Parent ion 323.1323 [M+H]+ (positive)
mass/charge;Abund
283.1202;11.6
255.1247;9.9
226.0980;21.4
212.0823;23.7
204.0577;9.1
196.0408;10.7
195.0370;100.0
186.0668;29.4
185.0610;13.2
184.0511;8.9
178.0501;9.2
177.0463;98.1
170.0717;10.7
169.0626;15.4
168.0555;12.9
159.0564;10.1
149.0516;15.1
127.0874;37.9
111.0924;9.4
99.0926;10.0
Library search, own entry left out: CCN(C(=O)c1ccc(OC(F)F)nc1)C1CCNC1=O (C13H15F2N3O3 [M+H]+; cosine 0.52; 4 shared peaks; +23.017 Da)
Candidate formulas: C19H24Cl2 (-1.5 ppm), C15H16F2N4O2 (+2.8 ppm), C17H22O4S (+3.5 ppm); 50 CHNOPSFCl formulas within 10 ppm
State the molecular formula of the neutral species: C15H16F2N4O2
Proposed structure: CC1CN(C)C(=O)CN1C(=O)c1c(C(F)F)nc2ccccn12
MS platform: Bruker timsTOF Pro 2
Energy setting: 40 eV
CCS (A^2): 169.1
